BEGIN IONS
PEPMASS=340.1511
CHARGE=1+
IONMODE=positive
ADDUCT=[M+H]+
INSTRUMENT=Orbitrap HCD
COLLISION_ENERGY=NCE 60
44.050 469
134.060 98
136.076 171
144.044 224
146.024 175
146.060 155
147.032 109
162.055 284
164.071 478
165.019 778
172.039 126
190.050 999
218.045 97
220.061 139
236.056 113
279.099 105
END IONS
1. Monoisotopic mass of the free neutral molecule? 339.1430
2. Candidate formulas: C13H21ClF3N5 (+0.2 ppm), C15H21N3O6 (+2.3 ppm), C24H18FN (+4.4 ppm), C17H26NO2PS (+4.8 ppm); 26 CHNOPSFCl formulas within 5 ppm
3. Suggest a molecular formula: C15H21N3O6
4. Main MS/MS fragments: 220.061 C11H10NO4+; 190.050 C10H8NO3+; 164.071 C9H10NO2+; 162.055 C9H8NO2+; 146.060 C9H8NO+; 144.044 C9H6NO+; 136.076 C8H10NO+; 44.050 C2H6N+
5. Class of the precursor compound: Benzene and substituted derivatives / Benzoic acids and derivatives
6. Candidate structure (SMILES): O=C(NCCO)c1cc(C(=O)NCCO)cc(C(=O)NCCO)c1
7. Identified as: LM 22A4
